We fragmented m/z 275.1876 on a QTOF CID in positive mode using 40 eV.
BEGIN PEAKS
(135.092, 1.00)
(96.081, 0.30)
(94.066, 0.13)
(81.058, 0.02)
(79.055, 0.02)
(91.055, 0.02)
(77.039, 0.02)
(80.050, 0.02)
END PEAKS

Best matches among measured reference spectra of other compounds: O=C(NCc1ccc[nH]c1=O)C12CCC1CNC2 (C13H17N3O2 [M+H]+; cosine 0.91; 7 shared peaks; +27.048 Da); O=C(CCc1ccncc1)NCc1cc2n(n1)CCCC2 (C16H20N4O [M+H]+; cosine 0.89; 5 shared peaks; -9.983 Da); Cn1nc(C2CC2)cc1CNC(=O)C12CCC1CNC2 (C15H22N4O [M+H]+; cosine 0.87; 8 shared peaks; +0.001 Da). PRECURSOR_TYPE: [M+H]+. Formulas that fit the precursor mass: C15H22N4O (+3.5 ppm), C15H30S2 (+5.2 ppm), C12H26N4OS (-8.8 ppm), C8H19FN10 (+9.1 ppm); 9 CHNOPSFCl formulas within 10 ppm. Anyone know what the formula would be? C15H22N4O. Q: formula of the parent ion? C15H23N4O+. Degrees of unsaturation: 7. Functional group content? amide; secondary amine; pyrrolidine; pyrazole. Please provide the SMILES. Cn1nc(CNC(=O)C23CCC2CNC3)cc1C1CC1.
